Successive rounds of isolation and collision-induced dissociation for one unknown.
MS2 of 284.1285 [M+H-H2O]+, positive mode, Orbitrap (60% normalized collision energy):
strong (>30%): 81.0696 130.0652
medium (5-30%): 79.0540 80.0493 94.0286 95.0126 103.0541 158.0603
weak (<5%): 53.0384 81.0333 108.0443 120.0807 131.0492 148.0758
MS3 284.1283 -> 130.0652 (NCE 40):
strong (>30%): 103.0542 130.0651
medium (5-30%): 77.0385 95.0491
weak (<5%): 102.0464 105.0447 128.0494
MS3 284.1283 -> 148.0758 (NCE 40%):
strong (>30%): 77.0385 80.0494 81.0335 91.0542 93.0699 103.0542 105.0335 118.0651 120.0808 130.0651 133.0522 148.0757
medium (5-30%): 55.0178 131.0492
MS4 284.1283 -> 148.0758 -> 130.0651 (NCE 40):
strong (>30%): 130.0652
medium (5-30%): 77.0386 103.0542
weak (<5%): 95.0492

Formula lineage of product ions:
C17H18NO3+ -(C8H10O3)-> C9H8N+
C17H18NO3+ -(C8H8O2)-> C9H10NO+ -(H2O)-> C9H8N+
Q: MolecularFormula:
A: C17H19NO4
Q: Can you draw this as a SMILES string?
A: O=C(NCC(O)c1ccc(-c2ccco2)o1)C1CC=CCC1
